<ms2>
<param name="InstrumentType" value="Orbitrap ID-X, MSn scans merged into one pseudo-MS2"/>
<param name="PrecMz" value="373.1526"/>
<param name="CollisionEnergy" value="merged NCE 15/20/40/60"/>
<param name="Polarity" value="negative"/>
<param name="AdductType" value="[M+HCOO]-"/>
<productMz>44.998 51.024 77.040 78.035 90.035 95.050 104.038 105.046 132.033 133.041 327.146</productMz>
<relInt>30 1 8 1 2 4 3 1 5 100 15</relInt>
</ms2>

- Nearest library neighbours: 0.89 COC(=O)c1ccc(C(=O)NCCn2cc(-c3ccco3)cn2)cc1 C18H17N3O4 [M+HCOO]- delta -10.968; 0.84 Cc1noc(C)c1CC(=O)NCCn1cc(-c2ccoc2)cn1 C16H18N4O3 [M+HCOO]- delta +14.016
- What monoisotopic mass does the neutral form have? 328.1535
- Possible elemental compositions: C17H20N4O3 (+2.6 ppm), C15H22F2N4S (+3.3 ppm), C14H24ClF3N2O (+4.5 ppm); 20 CHNOPSFCl formulas within 5 ppm
- Which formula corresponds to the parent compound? C17H20N4O3
- Precursor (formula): C18H21N4O5-
- RDB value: 10
- Structural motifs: amide; furan; pyrazole
- Inferred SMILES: Cc1noc(C)c1CCC(=O)NCCn1cc(-c2ccco2)cn1
